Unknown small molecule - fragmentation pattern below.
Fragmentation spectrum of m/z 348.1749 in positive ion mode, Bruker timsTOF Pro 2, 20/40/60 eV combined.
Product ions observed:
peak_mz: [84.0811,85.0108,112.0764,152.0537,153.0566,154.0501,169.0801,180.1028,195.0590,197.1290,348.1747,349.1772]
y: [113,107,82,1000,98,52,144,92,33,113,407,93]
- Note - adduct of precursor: [M+H]+
- MolecularFormula: C18H25N3O2S
- Predicted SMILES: CC(NC(=O)C1CCCN(C(=O)C2CC2)C1)c1csc(C2CC2)n1
- Identify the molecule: 1-cyclopropanecarbonyl-N-[1-(2-cyclopropyl-1,3-thiazol-4-yl)ethyl]piperidine-3-carboxamide
